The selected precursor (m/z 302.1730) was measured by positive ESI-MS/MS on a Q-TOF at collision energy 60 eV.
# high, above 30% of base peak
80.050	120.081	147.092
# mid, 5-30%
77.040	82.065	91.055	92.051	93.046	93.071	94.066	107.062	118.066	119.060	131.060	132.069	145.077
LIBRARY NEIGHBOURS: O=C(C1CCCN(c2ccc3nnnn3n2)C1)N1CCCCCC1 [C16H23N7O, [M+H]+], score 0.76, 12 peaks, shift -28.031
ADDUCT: [M+H]+
CANDIDATE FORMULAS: C14H19N7O (+2.0 ppm), C18H23NO3 (-6.9 ppm), C16H28ClNS (+8.7 ppm); 21 CHNOPSFCl formulas within 10 ppm
FORMULA: C14H19N7O
NAME: N-(cyclopropylmethyl)-1-{[1,2,3,4]tetrazolo[1,5-b]pyridazin-6-yl}piperidine-3-carboxamide
SMILES: O=C(NCC1CC1)C1CCCN(c2ccc3nnnn3n2)C1
